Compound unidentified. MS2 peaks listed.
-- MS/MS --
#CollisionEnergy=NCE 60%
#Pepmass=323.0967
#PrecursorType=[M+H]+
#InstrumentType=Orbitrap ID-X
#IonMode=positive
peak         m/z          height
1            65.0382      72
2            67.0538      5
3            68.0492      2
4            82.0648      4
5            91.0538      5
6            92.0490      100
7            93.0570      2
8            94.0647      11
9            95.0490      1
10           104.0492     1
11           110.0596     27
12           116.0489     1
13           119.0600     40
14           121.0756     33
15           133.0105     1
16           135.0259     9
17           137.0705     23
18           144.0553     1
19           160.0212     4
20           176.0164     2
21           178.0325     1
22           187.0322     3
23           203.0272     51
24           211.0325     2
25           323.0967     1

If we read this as [M+H]+, the neutral should be 323.0967 - 1.0073 = 322.0894 Da.
We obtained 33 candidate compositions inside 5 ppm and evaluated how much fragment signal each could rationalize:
C11H13F3N4O4 +1.7 ppm, 97%
C14H15FN4O2S -1.7 ppm, 100%
C17H14N4OS +1.8 ppm, 100%
C15H19N2O2PS -3.3 ppm, 100%
C16H19ClN2OS -3.8 ppm, 99%
Fragment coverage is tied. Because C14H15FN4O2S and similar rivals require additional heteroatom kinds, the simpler C17H14N4OS is chosen (+1.8 ppm; RDBE 13).
MS2 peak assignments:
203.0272 C10H7N2OS+, loss of C7H8N2
187.0322 C10H7N2S+, loss of C7H8N2O
160.0212 C9H6NS+, loss of C8H9N3O
121.0756 C7H9N2+, loss of C10H6N2OS
119.0600 C7H7N2+, loss of C10H8N2OS
Substructures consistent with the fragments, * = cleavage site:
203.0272 *C(=O)Nc1nc(-c2ccccc2)cs1
160.0212 *c1nc(-c2ccccc2)cs1
121.0756 *c1cc(C2CC2)ncn1
119.0600 *c1cc(C2CC2)ncn1
This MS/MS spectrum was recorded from O=C(Nc1nc(-c2ccccc2)cs1)c1cc(C2CC2)ncn1, which has the formula C17H14N4OS.
